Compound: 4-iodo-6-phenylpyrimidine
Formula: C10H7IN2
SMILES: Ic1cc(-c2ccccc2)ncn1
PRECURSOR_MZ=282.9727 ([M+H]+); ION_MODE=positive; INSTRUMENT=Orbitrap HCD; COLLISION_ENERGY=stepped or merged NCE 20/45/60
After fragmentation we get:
91.0541, int 3; 102.0463, int 51; 128.0495, int 15; 129.0573, int 23; 130.0652, int 34; 155.0605, int 75; 156.0682, int 63; 282.9733, int 100
